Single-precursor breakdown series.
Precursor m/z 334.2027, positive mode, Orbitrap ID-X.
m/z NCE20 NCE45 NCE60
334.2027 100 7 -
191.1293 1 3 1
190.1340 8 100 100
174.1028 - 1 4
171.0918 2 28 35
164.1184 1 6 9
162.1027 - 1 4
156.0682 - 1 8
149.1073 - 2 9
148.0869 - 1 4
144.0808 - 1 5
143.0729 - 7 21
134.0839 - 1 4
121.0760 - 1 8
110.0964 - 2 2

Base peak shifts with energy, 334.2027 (C20H24N5+) first, then 190.1340 (C11H16N3+) at the top of the ramp.
Adduct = [M+H]+
Fragments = 190.1340 C11H16N3+, 171.0918 C11H11N2+
Formula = C20H23N5
Smiles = Cc1nc(C)c(C)c(N2CCN(c3ccnc4ccccc34)CC2)n1
Name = 4-[4-(2,5,6-trimethylpyrimidin-4-yl)piperazin-1-yl]quinoline
